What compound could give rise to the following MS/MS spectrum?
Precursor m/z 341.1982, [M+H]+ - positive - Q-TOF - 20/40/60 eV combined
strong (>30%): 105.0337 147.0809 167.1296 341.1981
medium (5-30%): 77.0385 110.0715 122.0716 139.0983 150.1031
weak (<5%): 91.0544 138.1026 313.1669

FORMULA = C19H24N4O2
SMILES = Cn1c(CNC(=O)C2(c3ccccc3)CCCO2)nnc1C1CCC1
